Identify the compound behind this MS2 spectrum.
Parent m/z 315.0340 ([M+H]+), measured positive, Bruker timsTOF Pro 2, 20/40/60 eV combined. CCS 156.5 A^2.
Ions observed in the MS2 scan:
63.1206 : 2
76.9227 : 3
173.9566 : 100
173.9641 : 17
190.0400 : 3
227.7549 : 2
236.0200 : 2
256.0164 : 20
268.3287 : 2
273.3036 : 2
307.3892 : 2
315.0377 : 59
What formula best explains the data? C12H15BrN2O3. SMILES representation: COCC(=O)N1CCC(Oc2cncc(Br)c2)C1.
